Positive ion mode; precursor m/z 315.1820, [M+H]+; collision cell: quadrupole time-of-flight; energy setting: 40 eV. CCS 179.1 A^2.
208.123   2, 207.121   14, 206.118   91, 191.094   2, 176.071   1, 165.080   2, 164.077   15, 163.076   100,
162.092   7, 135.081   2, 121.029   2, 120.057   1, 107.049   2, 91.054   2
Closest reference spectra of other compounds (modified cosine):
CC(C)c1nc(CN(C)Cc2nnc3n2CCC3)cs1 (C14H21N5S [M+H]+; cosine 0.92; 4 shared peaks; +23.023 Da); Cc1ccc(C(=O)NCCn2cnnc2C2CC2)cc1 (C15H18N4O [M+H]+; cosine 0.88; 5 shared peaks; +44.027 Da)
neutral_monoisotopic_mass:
314.1743
Formula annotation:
C17H22N4O2
Which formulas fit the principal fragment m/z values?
206.118 C12H16NO2+, 163.076 C10H11O2+, 162.092 C10H12NO+
What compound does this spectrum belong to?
N-[2-(3-cyclopropyl-4H-1,2,4-triazol-4-yl)ethyl]-2-hydroxy-5-(propan-2-yl)benzamide
Q: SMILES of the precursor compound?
C(=O)(NCCn1cnnc1C1CC1)c1cc(C(C)C)ccc1O
